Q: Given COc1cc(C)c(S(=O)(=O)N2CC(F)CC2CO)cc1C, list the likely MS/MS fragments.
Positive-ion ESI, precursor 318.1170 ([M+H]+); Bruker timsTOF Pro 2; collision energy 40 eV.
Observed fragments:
strong (>30%): 135.081 102.072 [C5H9FN+]
medium (5-30%): 105.071 [C5H10FO+] 103.055 [C5H8FO+] 151.076 91.055 [C4H8FO+] 79.054 82.065 [C5H8N+] 120.058 77.039 [C6H5+]
weak (<5%): 80.050 [C5H6N+] 137.096 [C9H13O+]
Ion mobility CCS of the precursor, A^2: 167.2
